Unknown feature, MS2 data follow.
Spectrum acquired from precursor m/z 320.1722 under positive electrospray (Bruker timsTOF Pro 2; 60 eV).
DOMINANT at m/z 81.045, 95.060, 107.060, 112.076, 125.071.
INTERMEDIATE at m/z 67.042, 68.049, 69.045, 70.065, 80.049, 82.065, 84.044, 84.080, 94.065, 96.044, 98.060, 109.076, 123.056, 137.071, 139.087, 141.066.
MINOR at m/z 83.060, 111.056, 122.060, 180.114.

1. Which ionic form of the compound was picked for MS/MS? [M+H]+
2. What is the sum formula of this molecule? C15H21N5O3
3. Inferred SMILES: Cn1c(CN2CCOC(Cn3cccn3)C2)cc(=O)n(C)c1=O
